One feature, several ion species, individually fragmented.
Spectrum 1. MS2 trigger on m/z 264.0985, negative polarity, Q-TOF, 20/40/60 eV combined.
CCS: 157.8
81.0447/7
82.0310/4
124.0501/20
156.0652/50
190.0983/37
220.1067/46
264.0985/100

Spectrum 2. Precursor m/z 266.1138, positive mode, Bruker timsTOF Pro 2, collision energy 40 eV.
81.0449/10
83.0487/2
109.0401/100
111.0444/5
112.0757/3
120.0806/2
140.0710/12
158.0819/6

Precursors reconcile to 265.1058 from 264.0985 as [M-H]-, 265.1065 from 266.1138 as [M+H]+.
FORMULA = C12H15N3O4
FRAGMENTS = from the [M-H]- precursor, 220.1067 C11H14N3O2-, 190.0983 C10H12N3O-, 156.0652 C7H10NO3-, 124.0501 C5H6N3O-, 81.0447 C4H5N2-
SMILES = n1c(C(=O)N2CC3COCC3(C(=O)O)C2)c[nH]c1C
